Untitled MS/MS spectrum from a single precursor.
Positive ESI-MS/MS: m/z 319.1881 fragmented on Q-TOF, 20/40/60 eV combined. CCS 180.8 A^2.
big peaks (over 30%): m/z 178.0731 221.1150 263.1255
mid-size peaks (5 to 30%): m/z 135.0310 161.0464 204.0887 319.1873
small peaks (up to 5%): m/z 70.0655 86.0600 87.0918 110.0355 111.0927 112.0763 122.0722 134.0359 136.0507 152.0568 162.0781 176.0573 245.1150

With [M+H]+ as the ion type, we get M = 319.1881 - 1.0073 = 318.1808.
Against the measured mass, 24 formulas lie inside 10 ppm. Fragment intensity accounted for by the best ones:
C15H22N6O2 +1.3 ppm, 100%
C15H30N2OS2 +2.7 ppm, 96%
C13H27N4O3P -3.9 ppm, 97%
C10H23ClN10 +3.9 ppm, 99%
C13H21F3N6 +8.9 ppm, 98%
Coverage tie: C15H22N6O2 and C10H23ClN10. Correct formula C15H22N6O2, mass error +1.3 ppm, RDBE 8.
Fragment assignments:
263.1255 C11H15N6O2+, loss of butene (C4H8)
221.1150 C9H13N6O+, loss of C6H10O
204.0887 C9H10N5O+, loss of C6H13NO
178.0731 C7H8N5O+, loss of C8H15NO
161.0464 C7H5N4O+, loss of C8H18N2O
135.0310 C5H3N4O+, loss of C10H20N2O
70.0655 C4H8N+, loss of C11H15N5O2
Fragmentation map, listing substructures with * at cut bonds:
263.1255 *n1ncc2c(=O)[nH]c(N3CCN(C(C)=O)CC3)nc21
221.1150 *N1CCN(c2nc3c(cnn3*)c(=O)[nH]2)CC1
204.0887 *N(*)c1nc2c(cnn2C(C)(C)C)c(=O)[nH]1
135.0310 *c1nc2c(cnn2*)c(=O)[nH]1
The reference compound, CC(=O)N1CCN(c2nc3c(cnn3C(C)(C)C)c(=O)[nH]2)CC1, has the formula C15H22N6O2.
